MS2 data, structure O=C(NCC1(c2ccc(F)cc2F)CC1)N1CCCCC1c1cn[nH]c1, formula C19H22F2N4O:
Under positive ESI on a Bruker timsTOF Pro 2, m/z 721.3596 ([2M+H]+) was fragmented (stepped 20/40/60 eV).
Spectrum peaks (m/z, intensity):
84.0810:58.6%
135.0919:2.1%
152.1196:4.5%
184.0917:3.2%
361.1840:100.0%
CCS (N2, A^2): 255.4
